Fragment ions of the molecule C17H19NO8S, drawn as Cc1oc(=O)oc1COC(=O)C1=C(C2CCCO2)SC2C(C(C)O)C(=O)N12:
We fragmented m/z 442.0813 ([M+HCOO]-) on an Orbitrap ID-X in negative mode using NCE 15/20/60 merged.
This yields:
(44.998, 93)|(85.029, 8)|(124.993, 10)|(126.001, 16)|(141.024, 12)|(152.016, 65)|(153.996, 12)|(166.032, 26)|(180.065, 21)|(196.042, 100)|(222.021, 20)|(222.058, 8)|(240.032, 17)|(240.068, 15)|(266.047, 19)|(282.006, 9)|(352.047, 90)|(352.085, 6)|(396.074, 5)|(398.090, 7)
